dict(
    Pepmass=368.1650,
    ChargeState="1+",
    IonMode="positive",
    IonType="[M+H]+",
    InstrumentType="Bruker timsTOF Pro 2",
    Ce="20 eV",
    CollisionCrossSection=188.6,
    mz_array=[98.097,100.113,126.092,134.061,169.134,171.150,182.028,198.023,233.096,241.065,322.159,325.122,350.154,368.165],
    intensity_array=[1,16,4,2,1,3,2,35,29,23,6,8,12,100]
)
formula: C17H25N3O4S
smiles: CC(=O)Nc1ccc(S(=O)(=O)NC(C)C(=O)N2CCCCCC2)cc1
